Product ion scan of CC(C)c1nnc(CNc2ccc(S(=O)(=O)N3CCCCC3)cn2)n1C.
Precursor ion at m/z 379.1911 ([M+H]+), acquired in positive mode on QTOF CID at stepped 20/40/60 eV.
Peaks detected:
84.082 [13%] C5H10N+ / 94.066 [3%] / 95.074 [3%] / 110.072 [6%] C5H8N3+ / 111.079 [9%] / 126.103 [36%] C6H12N3+ / 138.103 [43%] C7H12N3+ / 153.114 [8%] C7H13N4+ / 230.140 [12%] C12H16N5+ / 246.136 [18%] / 254.096 [5%] C11H16N3O2S+ / 379.192 [100%] C17H27N6O2S+
